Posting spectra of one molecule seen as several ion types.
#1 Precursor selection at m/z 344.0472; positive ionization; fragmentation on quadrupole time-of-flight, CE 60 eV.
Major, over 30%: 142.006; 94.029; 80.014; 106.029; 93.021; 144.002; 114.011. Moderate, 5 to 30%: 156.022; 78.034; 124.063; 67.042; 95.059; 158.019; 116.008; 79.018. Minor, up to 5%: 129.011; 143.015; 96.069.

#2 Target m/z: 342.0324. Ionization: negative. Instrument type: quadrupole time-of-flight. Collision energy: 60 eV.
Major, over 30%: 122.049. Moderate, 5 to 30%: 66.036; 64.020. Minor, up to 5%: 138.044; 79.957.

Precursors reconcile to 343.0399 from 344.0472 as [M+H]+; 343.0397 from 342.0324 as [M-H]-.
1. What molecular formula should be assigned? C13H14ClN3O4S
2. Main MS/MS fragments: from the [M+H]+ precursor, 156.022 C7H7ClNO+, 142.006 C6H5ClNO+, 114.011 C5H5ClN+, 106.029 C6H4NO+, 94.029 C5H4NO+
3. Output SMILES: CNC(=O)c1cc(S(=O)(=O)Nc2ccc(OC)c(Cl)c2)c[nH]1
4. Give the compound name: 4-[(3-chloro-4-methoxyphenyl)sulfamoyl]-N-methyl-1H-pyrrole-2-carboxamide
